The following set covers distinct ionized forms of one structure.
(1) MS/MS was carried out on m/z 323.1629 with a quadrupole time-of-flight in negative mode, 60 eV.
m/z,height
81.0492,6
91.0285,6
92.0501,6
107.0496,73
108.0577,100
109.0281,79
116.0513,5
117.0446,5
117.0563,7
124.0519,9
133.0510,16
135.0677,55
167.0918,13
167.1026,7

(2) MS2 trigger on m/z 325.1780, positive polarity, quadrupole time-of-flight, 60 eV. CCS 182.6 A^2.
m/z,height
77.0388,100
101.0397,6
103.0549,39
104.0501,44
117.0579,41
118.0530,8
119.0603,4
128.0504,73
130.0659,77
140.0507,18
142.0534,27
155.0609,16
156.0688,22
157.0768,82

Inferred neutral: 324.1702 from 323.1629 as [M-H]-, 324.1707 from 325.1780 as [M+H]+
Q: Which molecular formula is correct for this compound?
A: C17H20N6O
Q: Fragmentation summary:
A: from the [M-H]- precursor, 167.0918 C7H11N4O-; 135.0677 C6H7N4-; 133.0510 C6H5N4-; 124.0519 C5H6N3O-; 91.0285 C5H3N2-
Q: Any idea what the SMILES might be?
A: COC1CN(Cc2cnn(-c3ccccc3)c2)CC1c1c[nH]nn1
Q: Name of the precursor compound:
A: 4-[(3S,4S)-4-methoxy-1-[(1-phenyl-1H-pyrazol-4-yl)methyl]pyrrolidin-3-yl]-1H-1,2,3-triazole
